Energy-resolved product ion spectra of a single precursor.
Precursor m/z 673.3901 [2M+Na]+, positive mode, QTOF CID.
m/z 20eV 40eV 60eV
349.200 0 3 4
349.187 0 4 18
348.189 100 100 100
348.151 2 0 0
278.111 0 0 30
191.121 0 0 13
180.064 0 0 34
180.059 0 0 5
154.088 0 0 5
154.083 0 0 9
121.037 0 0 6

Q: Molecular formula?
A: C16H27N3O4
Q: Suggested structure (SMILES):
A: C1(CO)CCC(CNC(=O)NCc2cc(C(CC)CC)no2)O1
